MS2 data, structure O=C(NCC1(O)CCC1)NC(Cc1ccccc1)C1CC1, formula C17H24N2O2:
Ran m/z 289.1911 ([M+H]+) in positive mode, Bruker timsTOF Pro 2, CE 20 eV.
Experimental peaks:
# HIGH [over 30%]
84.0808,102.0915,271.1805,289.1914
# MID [5 to 30%]
67.0543,127.0868,145.1010,162.1283
Collision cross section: 167.1
